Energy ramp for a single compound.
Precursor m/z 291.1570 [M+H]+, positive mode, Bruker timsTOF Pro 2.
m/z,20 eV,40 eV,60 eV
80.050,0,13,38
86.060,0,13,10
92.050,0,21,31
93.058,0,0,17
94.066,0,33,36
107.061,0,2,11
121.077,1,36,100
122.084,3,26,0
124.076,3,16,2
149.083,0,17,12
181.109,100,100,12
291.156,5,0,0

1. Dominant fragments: 181.109 C8H13N4O+; 149.083 C7H9N4+; 107.061 C6H7N2+; 94.066 C6H8N+; 93.058 C6H7N+; 92.050 C6H6N+; 86.060 C4H8NO+; 80.050 C5H6N+
2. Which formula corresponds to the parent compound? C13H18N6O2
3. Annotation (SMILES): COC1CN(Cc2nc(C3CC3)no2)CC1c1c[nH]nn1
